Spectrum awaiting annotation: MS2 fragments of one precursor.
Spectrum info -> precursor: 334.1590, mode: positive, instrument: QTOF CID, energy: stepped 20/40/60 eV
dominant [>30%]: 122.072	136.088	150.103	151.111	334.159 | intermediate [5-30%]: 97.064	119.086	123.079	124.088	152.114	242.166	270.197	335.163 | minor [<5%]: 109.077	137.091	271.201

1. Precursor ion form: [M+H]+
2. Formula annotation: C17H23N3O2S
3. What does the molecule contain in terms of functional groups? benzene ring
4. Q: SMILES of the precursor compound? Cc1ccc(C)c(CS(=O)(=O)Cc2nnc(C3CCC3)n2C)c1
